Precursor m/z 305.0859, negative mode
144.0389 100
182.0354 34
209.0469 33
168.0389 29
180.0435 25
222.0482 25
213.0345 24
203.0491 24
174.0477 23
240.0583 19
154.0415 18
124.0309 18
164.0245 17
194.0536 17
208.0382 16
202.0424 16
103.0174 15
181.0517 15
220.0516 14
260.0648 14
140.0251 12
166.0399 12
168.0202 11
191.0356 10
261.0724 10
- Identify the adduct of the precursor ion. [M-H]-
- Which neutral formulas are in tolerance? C6H14ClF3N8O (+0.2 ppm), C14H12F2N4O2 (+1.1 ppm), C10H17F3O7 (+1.8 ppm), C9H12F6N4O (+5.4 ppm), C16H15FO5 (+9.2 ppm); 56 CHNOPSFCl formulas within 10 ppm
- Molecular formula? C14H12F2N4O2
- Can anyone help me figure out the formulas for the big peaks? 209.0469 C11H5N4O-, 182.0354 C10H4N3O-, 144.0389 C5H4F2N3-
- What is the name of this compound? 6-{[6-(difluoromethyl)pyrimidin-4-yl]amino}-2-methyl-3,4-dihydro-2H-1,4-benzoxazin-3-one
- Molecular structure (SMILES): CC1Oc2ccc(Nc3cc(C(F)F)ncn3)cc2NC1=O
- Which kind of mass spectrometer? Bruker timsTOF Pro 2
- Collision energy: 60 eV
- CCS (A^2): 169.0
